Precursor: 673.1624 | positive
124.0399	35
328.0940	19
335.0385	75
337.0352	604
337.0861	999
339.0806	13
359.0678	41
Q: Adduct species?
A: [2M+H]+
Q: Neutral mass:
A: 336.0780
Q: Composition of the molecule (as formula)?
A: C15H16N2O5S
Q: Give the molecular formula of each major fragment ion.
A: 124.0399 C6H6NO2+
Q: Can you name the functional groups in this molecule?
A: amide; sulfone; benzene ring
Q: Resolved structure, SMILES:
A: CCc1ocnc1C(=O)N1CCOc2ccc(S(C)(=O)=O)cc21
Q: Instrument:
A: Bruker timsTOF Pro 2
Q: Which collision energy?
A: 20 eV
Q: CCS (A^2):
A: 232.4
